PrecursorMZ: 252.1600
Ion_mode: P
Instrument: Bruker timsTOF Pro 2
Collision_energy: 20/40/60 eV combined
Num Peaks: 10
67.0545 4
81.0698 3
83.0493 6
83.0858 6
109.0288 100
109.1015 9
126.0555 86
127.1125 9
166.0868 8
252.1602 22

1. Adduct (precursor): [M+H]+
2. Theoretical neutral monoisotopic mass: 251.1521
3. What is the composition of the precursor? C14H22NO3+
4. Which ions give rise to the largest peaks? 166.0868 C9H12NO2+; 127.1125 C8H15O+; 126.0555 C6H8NO2+; 109.1015 C8H13+; 109.0288 C6H5O2+; 83.0858 C6H11+; 83.0493 C5H7O+; 67.0545 C5H7+
5. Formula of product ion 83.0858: C6H11+
6. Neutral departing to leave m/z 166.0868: C5H10O
7. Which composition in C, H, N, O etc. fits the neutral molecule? C14H21NO3
8. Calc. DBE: 5
9. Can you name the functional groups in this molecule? amide, furan
10. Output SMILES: CCC(NC(=O)c1ccc(C)o1)C1CCOCC1
